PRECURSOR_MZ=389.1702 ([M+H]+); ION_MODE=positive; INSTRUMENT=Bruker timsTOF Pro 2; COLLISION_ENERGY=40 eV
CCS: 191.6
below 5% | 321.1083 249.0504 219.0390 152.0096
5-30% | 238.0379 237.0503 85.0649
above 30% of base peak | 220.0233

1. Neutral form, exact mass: 388.1621
2. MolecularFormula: C21H25FN2O2S
3. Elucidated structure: O=C(c1csc(Cc2cccc(F)c2)n1)N(CC1CCCO1)C1CCCC1
